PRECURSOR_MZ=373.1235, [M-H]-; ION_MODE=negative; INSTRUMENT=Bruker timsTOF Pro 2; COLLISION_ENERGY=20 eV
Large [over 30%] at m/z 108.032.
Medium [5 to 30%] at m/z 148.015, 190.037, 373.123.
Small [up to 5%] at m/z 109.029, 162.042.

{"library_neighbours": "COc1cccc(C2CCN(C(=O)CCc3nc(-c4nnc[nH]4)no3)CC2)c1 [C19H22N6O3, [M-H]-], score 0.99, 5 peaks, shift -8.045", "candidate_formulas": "C17H16F2N6O2 (+1.3 ppm), C14H20ClF5N4 (+3.0 ppm), C13H22ClF3N4O3 (-6.6 ppm), C12H23FN2O10 (-7.7 ppm); 115 CHNOPSFCl formulas within 10 ppm", "formula": "C17H16F2N6O2", "groups": "amide, benzene ring, pyrrolidine, aryl fluoride", "smiles": "O=C(CCc1nc(-c2nnc[nH]2)no1)N1CCC(c2c(F)cccc2F)C1"}
